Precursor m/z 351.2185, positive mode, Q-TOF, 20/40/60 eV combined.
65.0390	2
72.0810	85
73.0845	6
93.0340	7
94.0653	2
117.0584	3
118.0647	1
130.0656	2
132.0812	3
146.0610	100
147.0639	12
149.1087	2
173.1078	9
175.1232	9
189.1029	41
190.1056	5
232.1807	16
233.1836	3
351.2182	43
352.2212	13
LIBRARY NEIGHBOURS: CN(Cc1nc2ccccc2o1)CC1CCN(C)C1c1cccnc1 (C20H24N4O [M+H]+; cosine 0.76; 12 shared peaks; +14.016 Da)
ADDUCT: [M+H]+
FORMULA: C21H26N4O
SMILES: CC(c1nc2ccccc2o1)N(C)CC1CCN(C)C1c1cccnc1
